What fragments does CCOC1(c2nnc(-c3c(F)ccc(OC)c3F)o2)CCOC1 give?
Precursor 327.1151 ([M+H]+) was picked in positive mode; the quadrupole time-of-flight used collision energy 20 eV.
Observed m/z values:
S (above 30% of base peak): 115.0759 [C6H11O2+],211.0322 [C9H5F2N2O2+],213.0478 [C9H7F2N2O2+],281.0740 [C13H11F2N2O3+],327.1154 [C15H17F2N2O4+]
M (5-30%): 71.0495 [C4H7O+],87.0442 [C4H7O2+],253.0793 [C12H11F2N2O2+]
W (below 5%): 69.0335 [C4H5O+],210.0742
Collision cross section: 170.4
